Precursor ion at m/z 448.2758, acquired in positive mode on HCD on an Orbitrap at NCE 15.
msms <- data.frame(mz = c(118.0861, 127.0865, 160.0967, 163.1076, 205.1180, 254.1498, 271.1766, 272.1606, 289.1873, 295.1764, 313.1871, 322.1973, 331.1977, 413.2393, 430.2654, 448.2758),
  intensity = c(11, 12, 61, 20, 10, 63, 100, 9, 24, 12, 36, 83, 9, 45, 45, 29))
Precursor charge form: [M+H]+
Which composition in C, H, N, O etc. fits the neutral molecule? C19H37N5O7
Structure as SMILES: C1(OC2OCC(C)(O)C(NC)C2O)C(N)CC(N)C(OC2OC(CN)=CCC2N)C1O
Common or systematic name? sisomicin
